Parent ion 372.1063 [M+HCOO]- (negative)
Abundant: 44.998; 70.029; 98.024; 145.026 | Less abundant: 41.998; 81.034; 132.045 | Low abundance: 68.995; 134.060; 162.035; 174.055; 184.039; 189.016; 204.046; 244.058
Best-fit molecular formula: C16H16F3NO3. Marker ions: 41.998 = cyanate. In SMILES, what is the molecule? CC(O)(CNC(=O)c1ccccc1C(F)(F)F)Cc1ccco1. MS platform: Orbitrap ID-X. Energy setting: NCE 60%.
